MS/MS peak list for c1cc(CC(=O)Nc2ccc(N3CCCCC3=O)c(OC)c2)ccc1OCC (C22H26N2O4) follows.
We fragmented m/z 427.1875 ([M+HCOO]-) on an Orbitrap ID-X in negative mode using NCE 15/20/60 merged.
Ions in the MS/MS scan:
mass	RelativeIntensity [%]
44.998	54.8
106.042	64.4
231.077	4.1
359.139	8.6
381.182	100.0
